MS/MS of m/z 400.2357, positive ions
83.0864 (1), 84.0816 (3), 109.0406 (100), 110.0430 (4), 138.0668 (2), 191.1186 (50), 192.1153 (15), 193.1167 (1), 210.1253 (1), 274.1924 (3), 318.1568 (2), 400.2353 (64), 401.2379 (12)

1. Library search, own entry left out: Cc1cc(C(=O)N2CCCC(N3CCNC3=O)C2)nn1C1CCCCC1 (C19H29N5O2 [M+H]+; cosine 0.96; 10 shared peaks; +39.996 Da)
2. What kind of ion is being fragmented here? [M+H]+
3. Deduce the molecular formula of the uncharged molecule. C21H29N5O3
4. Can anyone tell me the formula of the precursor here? C21H30N5O3+
5. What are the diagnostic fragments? 84.0816 = tetrahydropyridinium (piperidine type)
6. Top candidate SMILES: C1CN(C(=O)c2cc(C)n(C3CCCCC3)n2)CCC1n1ncc(C(=O)O)c1C
7. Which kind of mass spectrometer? Bruker timsTOF Pro 2
8. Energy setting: stepped 20/40/60 eV
